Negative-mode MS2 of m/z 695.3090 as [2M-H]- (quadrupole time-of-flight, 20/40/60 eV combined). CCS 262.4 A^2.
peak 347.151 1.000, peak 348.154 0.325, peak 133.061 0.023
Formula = C20H20N4O2
